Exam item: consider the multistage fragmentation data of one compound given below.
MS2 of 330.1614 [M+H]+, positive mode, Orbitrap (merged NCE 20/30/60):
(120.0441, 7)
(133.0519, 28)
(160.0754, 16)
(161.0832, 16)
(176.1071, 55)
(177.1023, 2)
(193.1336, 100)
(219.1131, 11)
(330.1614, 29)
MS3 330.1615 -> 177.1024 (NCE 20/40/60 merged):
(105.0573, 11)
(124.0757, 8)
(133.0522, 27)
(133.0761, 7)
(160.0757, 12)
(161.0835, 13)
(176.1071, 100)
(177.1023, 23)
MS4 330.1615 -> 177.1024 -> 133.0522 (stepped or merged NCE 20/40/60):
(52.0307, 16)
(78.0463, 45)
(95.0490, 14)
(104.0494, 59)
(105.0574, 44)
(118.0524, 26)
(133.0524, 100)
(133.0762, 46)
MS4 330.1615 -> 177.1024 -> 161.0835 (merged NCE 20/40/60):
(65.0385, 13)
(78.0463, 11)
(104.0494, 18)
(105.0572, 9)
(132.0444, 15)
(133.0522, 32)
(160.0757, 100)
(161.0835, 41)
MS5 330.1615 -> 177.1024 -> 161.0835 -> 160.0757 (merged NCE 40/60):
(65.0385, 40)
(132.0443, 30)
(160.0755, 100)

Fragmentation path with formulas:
C18H21FN3O2+ -(C8H8FNO)-> C10H13N2O+ -(C2H6N)-> C8H7NO+
C18H21FN3O2+ -(C8H8FNO)-> C10H13N2O+ -(H2N)-> C10H11NO+ -(H)-> C10H10NO+
Provide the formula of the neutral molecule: C18H20FN3O2. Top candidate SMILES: COc1ccccc1N1CCC(NC(=O)Nc2cccc(F)c2)C1.
